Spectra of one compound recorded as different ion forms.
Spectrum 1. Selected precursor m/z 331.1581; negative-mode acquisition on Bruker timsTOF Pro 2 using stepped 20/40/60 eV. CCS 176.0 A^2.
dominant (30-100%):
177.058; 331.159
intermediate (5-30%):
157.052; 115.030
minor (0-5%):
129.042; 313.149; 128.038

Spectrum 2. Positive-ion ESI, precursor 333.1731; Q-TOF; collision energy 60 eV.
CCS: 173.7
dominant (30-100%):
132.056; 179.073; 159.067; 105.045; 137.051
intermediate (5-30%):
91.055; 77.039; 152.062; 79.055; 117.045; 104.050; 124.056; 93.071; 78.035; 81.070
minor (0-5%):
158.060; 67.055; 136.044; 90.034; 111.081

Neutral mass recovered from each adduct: 332.1654 from 331.1581 as [M-H]-, 332.1658 from 333.1731 as [M+H]+.
1. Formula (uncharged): C17H21FN4O2
2. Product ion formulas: from the [M+H]+ precursor, 179.073 C8H8FN4+; 159.067 C8H7N4+; 158.060 C10H8NO+; 124.056 C7H7FN+; 81.070 C6H9+
3. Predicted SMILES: O=C(CCCC1CCOCC1)Nc1cccc(F)c1-c1nc[nH]n1
